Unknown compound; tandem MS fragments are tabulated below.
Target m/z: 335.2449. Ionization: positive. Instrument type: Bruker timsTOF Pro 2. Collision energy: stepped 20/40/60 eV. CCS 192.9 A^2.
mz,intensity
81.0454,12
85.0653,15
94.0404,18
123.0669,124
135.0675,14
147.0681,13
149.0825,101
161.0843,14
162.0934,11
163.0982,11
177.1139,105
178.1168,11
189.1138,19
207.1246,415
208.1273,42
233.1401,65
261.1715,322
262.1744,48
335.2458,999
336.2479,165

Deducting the [M+H]+ adduct from the precursor gives 335.2449 - 1.0073 = 334.2376 Da.
Q: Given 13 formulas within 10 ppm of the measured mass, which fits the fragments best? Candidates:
C18H30N4O2 +2.2 ppm, 82%
C16H35N2O3P -2.7 ppm, 82%
C17H35ClN2O2 -3.2 ppm, 82%
C13H31ClN8 +4.8 ppm, 57%
C17H34O6 +6.2 ppm, 80%
Coverage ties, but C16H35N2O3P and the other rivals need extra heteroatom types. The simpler C18H30N4O2 is right (+2.2 ppm; RDBE 6).
Explained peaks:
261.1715 C14H21N4O+, loss of C4H10O
233.1401 C12H17N4O+, loss of C6H14O
207.1246 C10H15N4O+, loss of C8H16O
177.1139 C9H13N4+, loss of C9H18O2
149.0825 C7H9N4+, loss of C11H22O2
123.0669 C5H7N4+, loss of C13H24O2
Verdict: 2-[4-(2-methylpropoxy)piperidin-1-yl]-N-(oxan-3-yl)pyrimidin-4-amine, formula C18H30N4O2, SMILES CC(C)COC1CCN(c2nccc(NC3CCCOC3)n2)CC1.
